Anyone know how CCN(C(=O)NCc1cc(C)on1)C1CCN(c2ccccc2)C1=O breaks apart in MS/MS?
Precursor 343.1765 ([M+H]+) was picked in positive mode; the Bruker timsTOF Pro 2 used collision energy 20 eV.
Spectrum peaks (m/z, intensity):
m/z;I(rel);Ion
72.081;10;C4H10N+
203.118;4;C12H15N2O+
205.135;100;C12H17N2O+
222.087;10;C10H12N3O3+
231.114;3;C13H15N2O2+
250.119;11;C12H16N3O3+
325.167;28;C18H21N4O2+
343.177;46;C18H23N4O3+
CCS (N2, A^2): 177.8
